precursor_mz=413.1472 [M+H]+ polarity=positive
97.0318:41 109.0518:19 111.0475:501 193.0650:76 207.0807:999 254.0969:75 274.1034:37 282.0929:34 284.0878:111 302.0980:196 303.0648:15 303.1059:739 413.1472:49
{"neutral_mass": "412.1387", "formula": "C26H18F2N2O", "fragments": "303.1059 C20H14FNO+; 207.0807 C15H11O+; 111.0475 C6H6FN+", "smiles": "O=C1c2ccccc2C(Cc2ccnc(F)c2)(Cc2ccnc(F)c2)c2ccccc21", "instrument": "Orbitrap ID-X", "collision_energy": "NCE 20/30/60 merged"}
